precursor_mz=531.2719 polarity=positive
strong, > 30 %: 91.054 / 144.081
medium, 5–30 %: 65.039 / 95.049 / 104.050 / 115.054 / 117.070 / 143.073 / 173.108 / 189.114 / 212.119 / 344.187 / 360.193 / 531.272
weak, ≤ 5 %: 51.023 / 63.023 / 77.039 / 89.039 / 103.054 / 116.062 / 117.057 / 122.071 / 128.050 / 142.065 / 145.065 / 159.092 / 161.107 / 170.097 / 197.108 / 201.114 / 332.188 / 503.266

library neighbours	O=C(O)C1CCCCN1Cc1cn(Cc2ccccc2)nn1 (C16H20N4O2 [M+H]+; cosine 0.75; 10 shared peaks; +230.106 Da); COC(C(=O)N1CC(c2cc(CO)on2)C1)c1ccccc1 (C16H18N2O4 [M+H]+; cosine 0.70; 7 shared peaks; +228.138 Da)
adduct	[M+H]+
formula	C30H30N10
precursor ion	C30H31N10+
smiles	c1cccc(Cn2cc(CN(Cc3cn(Cc4ccccc4)nn3)Cc3cn(Cc4ccccc4)nn3)nn2)c1
instrument	Orbitrap ID-X, MSn scans merged into one pseudo-MS2
collision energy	stepped or merged NCE 20/30/40/60
